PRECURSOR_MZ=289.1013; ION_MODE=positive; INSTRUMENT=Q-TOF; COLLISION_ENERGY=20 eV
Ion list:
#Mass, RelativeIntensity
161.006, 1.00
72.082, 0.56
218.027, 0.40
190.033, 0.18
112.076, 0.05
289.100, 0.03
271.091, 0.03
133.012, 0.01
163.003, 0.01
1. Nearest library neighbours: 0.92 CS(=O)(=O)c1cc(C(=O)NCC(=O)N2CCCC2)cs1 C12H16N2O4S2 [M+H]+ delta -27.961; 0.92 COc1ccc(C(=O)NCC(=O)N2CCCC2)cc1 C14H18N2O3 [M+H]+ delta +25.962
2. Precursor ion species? [M+H]+
3. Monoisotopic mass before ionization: 288.0932
4. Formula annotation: C15H16N2O2S
5. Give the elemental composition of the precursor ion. C15H17N2O2S+
6. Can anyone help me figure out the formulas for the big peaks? 218.027 C11H8NO2S+; 190.033 C10H8NOS+; 161.006 C9H5OS+; 112.076 C6H10NO+; 72.082 C4H10N+
7. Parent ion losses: C4H9N (pyrrolidine) to 218.027
8. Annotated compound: N-[2-oxo-2-(pyrrolidin-1-yl)ethyl]-1-benzothiophene-3-carboxamide
9. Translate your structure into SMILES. O=C(NCC(=O)N1CCCC1)c1csc2ccccc12
